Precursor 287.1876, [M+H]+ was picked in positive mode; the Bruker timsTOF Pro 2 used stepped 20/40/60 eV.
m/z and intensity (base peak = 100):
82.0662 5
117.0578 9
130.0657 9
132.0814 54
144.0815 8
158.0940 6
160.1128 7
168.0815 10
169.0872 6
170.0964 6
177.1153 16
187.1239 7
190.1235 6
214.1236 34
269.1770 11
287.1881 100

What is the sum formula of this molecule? C16H22N4O. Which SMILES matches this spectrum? CCn1cc(CN2CCC(CCO)c3ccccc32)nn1.
